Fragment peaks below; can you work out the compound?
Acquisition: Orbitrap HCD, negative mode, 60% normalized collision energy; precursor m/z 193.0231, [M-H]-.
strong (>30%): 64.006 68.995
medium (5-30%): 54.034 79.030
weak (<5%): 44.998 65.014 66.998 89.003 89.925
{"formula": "C6H5F3N2O2", "smiles": "Cn1nc(C(F)(F)F)cc1C(=O)O"}
